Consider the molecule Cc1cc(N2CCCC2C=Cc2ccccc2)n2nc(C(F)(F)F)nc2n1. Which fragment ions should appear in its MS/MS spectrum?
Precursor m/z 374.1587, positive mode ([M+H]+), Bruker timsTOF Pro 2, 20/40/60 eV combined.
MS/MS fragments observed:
77.039 3
79.055 4
91.055 78
115.055 69
127.055 5
128.063 18
129.070 52
141.071 4
142.078 10
157.102 24
374.160 100
Collision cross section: 191.6
